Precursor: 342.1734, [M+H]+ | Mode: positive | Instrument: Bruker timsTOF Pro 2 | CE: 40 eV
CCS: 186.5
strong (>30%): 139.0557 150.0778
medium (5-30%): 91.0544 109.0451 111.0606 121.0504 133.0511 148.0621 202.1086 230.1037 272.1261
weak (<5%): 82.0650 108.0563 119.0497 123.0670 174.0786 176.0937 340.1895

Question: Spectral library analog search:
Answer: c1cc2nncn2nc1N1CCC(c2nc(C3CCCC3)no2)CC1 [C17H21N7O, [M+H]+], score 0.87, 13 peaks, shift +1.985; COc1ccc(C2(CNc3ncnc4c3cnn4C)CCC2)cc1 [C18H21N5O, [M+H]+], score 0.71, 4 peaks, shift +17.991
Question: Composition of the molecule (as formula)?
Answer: C18H20FN5O
Question: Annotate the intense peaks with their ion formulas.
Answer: 150.0778 C6H8N5+; 148.0621 C6H6N5+; 139.0557 C8H8FO+; 133.0511 C6H5N4+; 121.0504 C5H5N4+; 111.0606 C7H8F+; 109.0451 C7H6F+; 91.0544 C7H7+
Question: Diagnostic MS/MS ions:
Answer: 109.0451 = fluorobenzyl, 91.0544 = benzyl/tropylium
Question: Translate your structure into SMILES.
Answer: CC(Nc1ncnc2c1ncn2C)c1ccc(OCC2CC2)c(F)c1
